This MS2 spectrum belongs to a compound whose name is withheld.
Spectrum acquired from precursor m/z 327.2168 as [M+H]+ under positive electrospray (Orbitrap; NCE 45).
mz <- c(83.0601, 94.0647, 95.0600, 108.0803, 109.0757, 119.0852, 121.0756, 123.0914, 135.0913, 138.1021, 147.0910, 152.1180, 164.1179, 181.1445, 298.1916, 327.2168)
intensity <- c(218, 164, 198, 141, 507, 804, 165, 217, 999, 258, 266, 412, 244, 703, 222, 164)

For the [M+H]+ case the neutral comes to 327.2168 - 1.0073 = 326.2095 Da.
formula_candidates=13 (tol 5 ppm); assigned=C19H26N4O; error=-3.5 ppm; rdbe=9
Peak-by-peak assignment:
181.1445 C9H17N4+, loss of C10H10O
152.1180 C8H14N3+, loss of C11H13NO
135.0913 C8H11N2+, loss of C11H16N2O
119.0852 C9H11+, loss of C10H16N4O
109.0757 C6H9N2+, loss of C13H18N2O
Bond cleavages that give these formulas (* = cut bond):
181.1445 *NCC1CNCC1c1cncn1C
152.1180 *C1CNCC1c1cncn1C
119.0852 *Cc1cccc(CC)c1
109.0757 *CC(*)c1cncn1C
Pretty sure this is CCc1cccc(CC(=O)NCC2CNCC2c2cncn2C)c1 - formula checks out as C19H26N4O.
